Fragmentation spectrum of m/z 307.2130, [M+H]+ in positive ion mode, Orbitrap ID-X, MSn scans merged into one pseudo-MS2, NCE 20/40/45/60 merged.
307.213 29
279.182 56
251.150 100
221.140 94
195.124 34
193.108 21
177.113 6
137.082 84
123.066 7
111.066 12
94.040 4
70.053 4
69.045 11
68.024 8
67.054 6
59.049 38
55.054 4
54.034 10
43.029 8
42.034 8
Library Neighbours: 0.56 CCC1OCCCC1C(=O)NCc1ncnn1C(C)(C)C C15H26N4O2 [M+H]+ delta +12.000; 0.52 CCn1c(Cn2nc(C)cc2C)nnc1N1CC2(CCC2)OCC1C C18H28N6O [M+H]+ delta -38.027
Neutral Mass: 306.2056
Candidate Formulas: C16H26N4O2 (+0.5 ppm), C13H27FN4O3 (-3.3 ppm), C14H31N2O3P (-4.9 ppm); 7 CHNOPSFCl formulas within 5 ppm
Formula: C16H26N4O2
Precursor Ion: C16H27N4O2+
Neutral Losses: C2H4 (ethylene) to 279.182
Smiles: COCCn1c(C2CCC2)nnc1N1CCOC2(CCC2)C1
